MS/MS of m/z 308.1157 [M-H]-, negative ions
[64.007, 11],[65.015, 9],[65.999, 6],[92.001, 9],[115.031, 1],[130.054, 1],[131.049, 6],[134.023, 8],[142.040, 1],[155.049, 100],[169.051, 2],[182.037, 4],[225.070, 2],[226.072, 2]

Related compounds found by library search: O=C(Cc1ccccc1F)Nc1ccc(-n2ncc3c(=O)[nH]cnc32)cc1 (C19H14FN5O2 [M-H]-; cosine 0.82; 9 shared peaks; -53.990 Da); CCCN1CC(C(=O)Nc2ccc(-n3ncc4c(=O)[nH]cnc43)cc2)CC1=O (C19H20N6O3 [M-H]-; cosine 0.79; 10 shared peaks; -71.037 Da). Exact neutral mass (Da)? 309.1226. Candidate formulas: C13H24FNO2S2 (-0.9 ppm), C16H15N5O2 (+1.3 ppm), C12H23NO6S (-5.3 ppm), C10H20ClN5O4 (+8.4 ppm); 32 CHNOPSFCl formulas within 10 ppm. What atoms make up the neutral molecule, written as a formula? C16H15N5O2. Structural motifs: amide, benzene ring, pyrazole, pyrimidine. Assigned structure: c1(NC(=O)C2CC2C)ccc(-n2ncc3c(=O)[nH]cnc32)cc1. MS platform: Bruker timsTOF Pro 2. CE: 60 eV. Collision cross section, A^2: 180.9.
